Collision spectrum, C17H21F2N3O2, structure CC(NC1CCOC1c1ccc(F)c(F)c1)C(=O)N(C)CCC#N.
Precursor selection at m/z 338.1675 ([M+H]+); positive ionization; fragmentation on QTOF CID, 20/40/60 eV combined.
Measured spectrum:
strong (>30%): 127.036 [C7H5F2+] 226.104 [C12H14F2NO+]
medium (5-30%): 141.016 [C7H3F2O+] 153.051 [C9H7F2+] 154.047 [C8H6F2N+] 155.058 156.114 [C7H14N3O+] 182.078 [C10H10F2N+] 183.062 [C10H9F2O+] 196.093 [C11H12F2N+] 208.094 [C12H12F2N+] 308.158 [C16H20F2N3O+] 320.158 [C17H20F2N3O+] 338.168 [C17H22F2N3O2+]
weak (<5%): 133.045 165.051 [C10H7F2+]
Collision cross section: 176.8
